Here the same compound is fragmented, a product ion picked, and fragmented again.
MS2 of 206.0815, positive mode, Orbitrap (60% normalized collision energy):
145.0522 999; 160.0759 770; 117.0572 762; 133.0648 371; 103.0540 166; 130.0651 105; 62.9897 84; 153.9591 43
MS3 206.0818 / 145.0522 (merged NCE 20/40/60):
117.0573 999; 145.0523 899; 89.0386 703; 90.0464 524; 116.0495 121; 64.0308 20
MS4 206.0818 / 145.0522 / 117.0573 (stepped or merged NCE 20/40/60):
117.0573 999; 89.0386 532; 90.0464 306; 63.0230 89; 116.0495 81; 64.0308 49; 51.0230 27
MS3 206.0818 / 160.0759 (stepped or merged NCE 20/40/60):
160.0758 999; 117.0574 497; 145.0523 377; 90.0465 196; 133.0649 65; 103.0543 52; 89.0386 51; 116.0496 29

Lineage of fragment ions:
C11H12NO3+, minus C2H5O2 gives C9H7NO+, minus CO gives C8H7N+
C11H12NO3+, minus CH2O2 gives C10H10NO+
adduct: [M+H]+
formula: C11H11NO3
class: Indoles and derivatives / Indolyl carboxylic acids and derivatives
smiles: COc1ccc2[nH]cc(CC(=O)O)c2c1
name: 5-Methoxyindole-3-acetic acid
